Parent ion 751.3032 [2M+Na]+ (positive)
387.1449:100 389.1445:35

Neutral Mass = 364.1554
Formula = C19H25ClN2O3
Instrument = Bruker timsTOF Pro 2
Collision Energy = 40 eV
Ccs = 268.5
